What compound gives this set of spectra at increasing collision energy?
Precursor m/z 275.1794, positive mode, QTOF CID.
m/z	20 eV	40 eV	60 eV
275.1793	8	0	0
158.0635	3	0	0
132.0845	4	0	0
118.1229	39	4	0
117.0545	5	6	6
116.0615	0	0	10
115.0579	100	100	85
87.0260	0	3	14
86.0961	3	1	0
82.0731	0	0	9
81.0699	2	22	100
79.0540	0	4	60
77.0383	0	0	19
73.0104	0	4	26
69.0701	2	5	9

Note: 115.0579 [C6H11S+] is the top peak at low CE, replaced by 81.0699 [C6H9+] once the energy is high.
Which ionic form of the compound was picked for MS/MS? [M+H]+. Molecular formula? C13H26N2O2S. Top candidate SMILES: COCC(NC(=O)NCC1(C)CCCS1)C(C)C.
